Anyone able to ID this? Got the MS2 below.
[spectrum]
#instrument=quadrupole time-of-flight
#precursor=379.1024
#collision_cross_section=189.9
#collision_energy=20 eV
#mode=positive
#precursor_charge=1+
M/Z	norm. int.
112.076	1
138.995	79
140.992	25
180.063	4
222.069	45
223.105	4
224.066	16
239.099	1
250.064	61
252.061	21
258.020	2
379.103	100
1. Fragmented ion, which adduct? [M+H]+
2. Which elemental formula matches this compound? C19H17ClF2N2O2
3. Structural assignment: O=C(Nc1cc(F)ccc1F)C1CCCN(C(=O)c2ccc(Cl)cc2)C1
